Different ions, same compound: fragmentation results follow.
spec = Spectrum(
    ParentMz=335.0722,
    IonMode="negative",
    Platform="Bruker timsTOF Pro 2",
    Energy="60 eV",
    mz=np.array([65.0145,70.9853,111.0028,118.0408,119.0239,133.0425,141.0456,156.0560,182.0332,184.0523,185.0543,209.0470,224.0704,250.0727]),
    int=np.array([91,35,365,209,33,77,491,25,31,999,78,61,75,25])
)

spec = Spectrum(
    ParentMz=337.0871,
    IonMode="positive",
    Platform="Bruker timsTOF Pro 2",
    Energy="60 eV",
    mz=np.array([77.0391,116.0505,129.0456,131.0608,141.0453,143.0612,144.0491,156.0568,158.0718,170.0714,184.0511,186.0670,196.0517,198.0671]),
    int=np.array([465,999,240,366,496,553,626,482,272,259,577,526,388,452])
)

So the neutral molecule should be 336.0795 from 335.0722 as [M-H]-; 336.0798 from 337.0871 as [M+H]+.
formula	C16H12N6OS
fragments	from the [M-H]- precursor, 224.0704 C12H8N4O-, 209.0470 C11H5N4O-, 111.0028 C4H3N2S-
smiles	O=c1[nH]c(CSc2ncccn2)nc2c1cnn2-c1ccccc1
